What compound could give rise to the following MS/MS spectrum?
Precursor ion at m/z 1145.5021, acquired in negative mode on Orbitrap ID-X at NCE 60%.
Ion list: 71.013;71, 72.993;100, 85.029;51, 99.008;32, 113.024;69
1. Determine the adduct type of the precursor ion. [M-H]-
2. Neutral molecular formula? C54H82O26
3. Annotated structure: CC1OC(OC2C(OC3C(OC4C(OC5CCC6(C)C(CCC7(C)C6CC=C6C8CC(C)(C(=O)O)CCC8(C)CCC67C)C5(C)CO)OC(C(=O)O)C(O)C4O)OC(C(=O)O)C(O)C3O)OC(C(=O)O)C(O)C2O)C(O)C(O)C1O
